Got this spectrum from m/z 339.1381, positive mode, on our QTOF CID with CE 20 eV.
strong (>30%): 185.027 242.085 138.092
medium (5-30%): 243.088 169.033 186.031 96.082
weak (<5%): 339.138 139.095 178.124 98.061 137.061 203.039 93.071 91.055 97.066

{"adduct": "[M+H]+", "neutral_mass": "338.1300", "formula": "C16H22N2O4S", "rdbe": "7", "groups": "methoxy; sulfonamide; benzene ring", "smiles": "CCC(NS(=O)(=O)c1cc(C)ccc1OC)c1c(C)noc1C"}
